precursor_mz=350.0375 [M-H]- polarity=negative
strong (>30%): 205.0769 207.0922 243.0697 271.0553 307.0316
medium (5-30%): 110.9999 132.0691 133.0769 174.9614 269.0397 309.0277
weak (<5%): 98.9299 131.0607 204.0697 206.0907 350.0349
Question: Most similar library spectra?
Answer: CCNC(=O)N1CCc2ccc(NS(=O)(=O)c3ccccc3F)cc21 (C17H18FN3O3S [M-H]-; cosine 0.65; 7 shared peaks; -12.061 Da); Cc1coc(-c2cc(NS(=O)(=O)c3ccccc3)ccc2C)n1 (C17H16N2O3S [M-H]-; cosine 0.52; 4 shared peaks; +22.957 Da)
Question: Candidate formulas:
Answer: C15H14ClN3O3S (+1.0 ppm), C11H17Cl2F2NO5 (-1.2 ppm), C14H19Cl2NO3S (-4.3 ppm), C11H15ClF4NO3P (+9.6 ppm), C11H9F4N5O2S (+9.9 ppm); 125 CHNOPSFCl formulas within 10 ppm
Question: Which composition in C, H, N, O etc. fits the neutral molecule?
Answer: C15H14ClN3O3S
Question: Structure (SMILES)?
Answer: NC(=O)N1CCc2ccc(NS(=O)(=O)c3ccccc3Cl)cc21
Question: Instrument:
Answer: Bruker timsTOF Pro 2
Question: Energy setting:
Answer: 40 eV
Question: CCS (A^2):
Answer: 176.2
